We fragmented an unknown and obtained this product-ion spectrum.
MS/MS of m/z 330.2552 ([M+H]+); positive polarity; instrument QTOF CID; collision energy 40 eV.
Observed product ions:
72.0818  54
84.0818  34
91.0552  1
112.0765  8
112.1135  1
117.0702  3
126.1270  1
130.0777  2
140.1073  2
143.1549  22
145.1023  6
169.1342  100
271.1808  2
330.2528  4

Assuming [M+H]+, subtracting the adduct gives 330.2552 - 1.0073 = 329.2479 Da for the neutral.
Exam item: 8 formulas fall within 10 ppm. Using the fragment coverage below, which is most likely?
C17H32FN3O2 +0.2 ppm, 95%
C20H31N3O +3.7 ppm, 100%
C17H35N3OS -6.6 ppm, 94%
The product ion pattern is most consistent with C20H31N3O (mass error +3.7 ppm, RDBE 7).
Subformula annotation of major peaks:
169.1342 C9H17N2O+, loss of C11H15N
145.1023 C11H13+, loss of C9H19N3O
143.1549 C8H19N2+, loss of C12H13NO
112.0765 C6H10NO+, loss of C14H22N2
84.0818 C5H10N+, loss of C15H22N2O
72.0818 C4H10N+, loss of C16H22N2O
Substructure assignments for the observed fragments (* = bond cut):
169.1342 *C(=O)N1CCC(CN(C)CC)C1
145.1023 *CCC1Cc2ccccc2C1
143.1549 *N1CCC(CN(C)CC)C1
112.0765 *CC1CCN(C(*)=O)C1
Spectrum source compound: C1(CN(C)CC)CCN(C(=O)NCCC2Cc3ccccc3C2)C1, C20H31N3O.
